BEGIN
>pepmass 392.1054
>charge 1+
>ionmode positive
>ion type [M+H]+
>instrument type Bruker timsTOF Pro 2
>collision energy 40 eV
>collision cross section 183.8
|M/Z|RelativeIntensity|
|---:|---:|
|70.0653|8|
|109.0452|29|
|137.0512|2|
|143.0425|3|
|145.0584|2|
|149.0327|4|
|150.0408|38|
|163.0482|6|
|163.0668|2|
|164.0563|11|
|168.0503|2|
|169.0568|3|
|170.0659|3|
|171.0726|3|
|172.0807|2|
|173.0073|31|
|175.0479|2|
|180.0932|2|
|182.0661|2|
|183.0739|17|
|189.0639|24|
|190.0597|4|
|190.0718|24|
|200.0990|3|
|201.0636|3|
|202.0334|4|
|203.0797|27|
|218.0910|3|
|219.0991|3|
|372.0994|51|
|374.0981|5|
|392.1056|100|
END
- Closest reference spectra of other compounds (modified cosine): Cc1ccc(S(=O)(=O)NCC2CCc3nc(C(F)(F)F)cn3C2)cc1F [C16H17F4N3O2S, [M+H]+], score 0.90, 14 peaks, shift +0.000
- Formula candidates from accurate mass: C11H20F6NO5P (-0.5 ppm), C16H17F4N3O2S (+0.9 ppm), C12H16F2N7O4P (+3.0 ppm), C15H22ClF4NO2S (-3.8 ppm), C10H16F3N5O8 (+7.7 ppm); 159 CHNOPSFCl formulas within 10 ppm
- Molecular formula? C16H17F4N3O2S
- Fragment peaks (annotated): 372.0994 C16H17F3N3O2S+; 189.0639 C8H8F3N2+; 173.0073 C7H6FO2S+; 109.0452 C7H6F+; 70.0653 C4H8N+
- Functional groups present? sulfonamide; benzene ring; imidazole; trifluoromethyl; aryl fluoride
- Which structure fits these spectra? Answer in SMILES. C(NS(=O)(=O)c1cc(C)cc(F)c1)C1CCc2nc(C(F)(F)F)cn2C1
